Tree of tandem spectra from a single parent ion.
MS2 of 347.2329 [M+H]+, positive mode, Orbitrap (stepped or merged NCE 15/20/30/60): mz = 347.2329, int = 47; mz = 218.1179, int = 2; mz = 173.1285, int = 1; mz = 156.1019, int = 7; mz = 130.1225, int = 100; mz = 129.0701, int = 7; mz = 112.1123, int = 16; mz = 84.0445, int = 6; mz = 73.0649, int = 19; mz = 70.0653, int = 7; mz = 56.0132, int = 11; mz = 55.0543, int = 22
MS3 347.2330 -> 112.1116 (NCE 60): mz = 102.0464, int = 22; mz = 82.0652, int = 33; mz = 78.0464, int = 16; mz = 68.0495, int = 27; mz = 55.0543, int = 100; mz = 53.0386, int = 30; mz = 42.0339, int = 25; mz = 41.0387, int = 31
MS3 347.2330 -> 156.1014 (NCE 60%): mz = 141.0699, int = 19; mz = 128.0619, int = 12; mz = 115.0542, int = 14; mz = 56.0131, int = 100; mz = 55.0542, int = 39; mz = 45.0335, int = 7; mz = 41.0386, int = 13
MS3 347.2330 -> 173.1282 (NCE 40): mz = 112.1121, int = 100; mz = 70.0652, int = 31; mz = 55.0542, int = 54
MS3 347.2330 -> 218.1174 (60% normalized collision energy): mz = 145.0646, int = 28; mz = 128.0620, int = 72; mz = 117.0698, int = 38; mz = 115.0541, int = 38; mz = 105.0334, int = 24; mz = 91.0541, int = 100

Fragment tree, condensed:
C20H31N2O3+ -(C13H17NO3)-> C7H14N+
C20H31N2O3+ -(C12H17NO)-> C8H14NO2+
C20H31N2O3+ -(C12H14O)-> C8H17N2O2+
C20H31N2O3+ -(C7H15NO)-> C13H16NO2+
Assigned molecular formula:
C20H30N2O3
Proposed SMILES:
CC1CN(C(=O)NCC2(c3ccccc3)CCOCC2)CC(C)(C)O1
